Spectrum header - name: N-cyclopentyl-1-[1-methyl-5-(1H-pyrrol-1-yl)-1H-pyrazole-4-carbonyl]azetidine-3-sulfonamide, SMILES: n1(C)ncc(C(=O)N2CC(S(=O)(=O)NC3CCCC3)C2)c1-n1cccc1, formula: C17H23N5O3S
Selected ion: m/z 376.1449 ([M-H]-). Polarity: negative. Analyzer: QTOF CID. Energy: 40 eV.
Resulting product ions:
# m/z (Th);int;assignment
63.9631;18;O2S-
64.0065;5;
64.9707;19;HO2S-
66.0352;51;C4H4N-
79.0305;39;C4H3N2-
81.0328;4;
118.0659;4;
144.0558;3;
144.0614;2;
146.0723;67;C8H8N3-
148.0435;100;C5H10NO2S-
188.1190;26;
312.1829;2;
